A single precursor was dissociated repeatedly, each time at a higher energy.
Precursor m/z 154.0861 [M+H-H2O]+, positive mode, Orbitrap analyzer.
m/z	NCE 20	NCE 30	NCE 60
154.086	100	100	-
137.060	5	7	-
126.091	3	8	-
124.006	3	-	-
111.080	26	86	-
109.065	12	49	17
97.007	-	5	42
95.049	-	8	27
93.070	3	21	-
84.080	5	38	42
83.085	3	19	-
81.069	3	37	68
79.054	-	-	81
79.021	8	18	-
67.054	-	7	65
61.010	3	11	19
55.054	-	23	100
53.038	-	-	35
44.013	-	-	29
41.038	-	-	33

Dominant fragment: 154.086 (C8H12NO2+) at low energy, 55.054 (C4H7+) at high energy.
FRAGMENTS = 111.080 C7H11O+, 109.065 C7H9O+, 95.049 C6H7O+, 93.070 C7H9+, 84.080 C5H10N+, 83.085 C6H11+, 81.069 C6H9+, 79.054 C6H7+
FORMULA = C8H13NO3
NAME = 3-(2-methyl-5-oxopyrrolidin-2-yl)propanoic acid
SMILES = CC1(CCC(=O)O)CCC(=O)N1
